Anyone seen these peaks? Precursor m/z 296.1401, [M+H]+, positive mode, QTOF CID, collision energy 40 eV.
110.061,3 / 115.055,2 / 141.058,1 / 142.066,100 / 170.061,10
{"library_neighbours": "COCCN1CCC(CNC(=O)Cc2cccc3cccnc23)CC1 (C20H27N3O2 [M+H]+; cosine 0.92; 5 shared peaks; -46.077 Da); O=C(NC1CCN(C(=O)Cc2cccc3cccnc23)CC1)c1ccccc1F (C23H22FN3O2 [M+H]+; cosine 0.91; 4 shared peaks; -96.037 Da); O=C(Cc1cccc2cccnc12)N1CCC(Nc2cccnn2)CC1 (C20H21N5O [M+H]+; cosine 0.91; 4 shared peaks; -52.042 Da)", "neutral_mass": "295.1321", "candidate_formulas": "C17H17N3O2 (+2.5 ppm), C15H22NO3P (-3.1 ppm), C12H18ClN7 (+5.4 ppm); 23 CHNOPSFCl formulas within 10 ppm", "formula": "C17H17N3O2", "fragments": "170.061 C11H8NO+, 142.066 C10H8N+", "smiles": "Cc1noc(C)c1CNC(=O)Cc1cccc2cccnc12"}
